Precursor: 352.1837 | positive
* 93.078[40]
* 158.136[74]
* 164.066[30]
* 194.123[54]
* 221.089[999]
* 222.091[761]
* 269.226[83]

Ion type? [M+H]+. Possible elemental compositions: C15H24F3N3O3 (-1.6 ppm), C18H23F2N3O2 (+1.7 ppm), C12H25N5O7 (+2.9 ppm), C17H28ClF2NO2 (-3.5 ppm); 43 CHNOPSFCl formulas within 10 ppm. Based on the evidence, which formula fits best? C18H23F2N3O2. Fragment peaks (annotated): 221.089 C12H11F2N2+. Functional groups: alcohol, secondary amine, benzene ring, pyrazole, aryl fluoride. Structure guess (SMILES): Cc1nn(-c2ccc(F)cc2F)c(C)c1CNCC1(O)CCOCC1. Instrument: Bruker timsTOF Pro 2. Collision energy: 40 eV. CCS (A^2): 261.9.
